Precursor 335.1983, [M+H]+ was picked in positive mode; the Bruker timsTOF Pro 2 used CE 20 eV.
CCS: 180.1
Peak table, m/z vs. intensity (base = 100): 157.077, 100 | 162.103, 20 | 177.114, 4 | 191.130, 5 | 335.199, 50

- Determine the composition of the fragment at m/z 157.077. C10H9N2+
- Neutral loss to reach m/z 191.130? C9H8N2
- What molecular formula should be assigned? C19H22N6
- double_bond_equivalents: 12
- Proposed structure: c1ccc(-n2cc(CNCC3CCCN3c3cccnn3)cn2)cc1
